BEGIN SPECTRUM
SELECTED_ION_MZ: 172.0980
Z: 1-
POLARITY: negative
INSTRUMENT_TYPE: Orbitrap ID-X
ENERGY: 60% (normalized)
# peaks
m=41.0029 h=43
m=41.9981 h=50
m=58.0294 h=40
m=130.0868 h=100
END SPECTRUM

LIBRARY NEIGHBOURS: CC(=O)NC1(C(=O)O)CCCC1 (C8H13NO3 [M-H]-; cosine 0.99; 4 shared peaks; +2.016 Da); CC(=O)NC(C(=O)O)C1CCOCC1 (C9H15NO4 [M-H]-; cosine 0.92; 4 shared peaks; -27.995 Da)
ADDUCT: [M-H]-
FORMULA: C8H15NO3
FRAGMENTS: 130.0868 C6H12NO2-, 58.0294 C2H4NO-, 41.9981 CNO-, 41.0029 C2HO-
CLASS: Organic acids and derivatives > Carboxylic acids and derivatives > Amino acids, peptides, and analogues
NP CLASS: Amino acids and Peptides > Small peptides > Dipeptides
SMILES: CC(=O)NC(CC(C)C)C(=O)O
NAME: N-Acetyl-L-leucine
